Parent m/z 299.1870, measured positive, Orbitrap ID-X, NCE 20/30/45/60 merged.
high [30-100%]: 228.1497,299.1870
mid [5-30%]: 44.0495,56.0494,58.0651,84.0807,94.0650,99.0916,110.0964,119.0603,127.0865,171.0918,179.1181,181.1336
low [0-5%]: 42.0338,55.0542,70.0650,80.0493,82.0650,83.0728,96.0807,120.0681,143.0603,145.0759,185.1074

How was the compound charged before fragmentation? [M+H]+
Anyone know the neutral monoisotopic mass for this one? 298.1794
Q: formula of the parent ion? C17H23N4O+
What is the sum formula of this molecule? C17H22N4O
Structure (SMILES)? C1(c2c[nH]c3ncccc23)CCN(C2CCN(C)C2=O)CC1
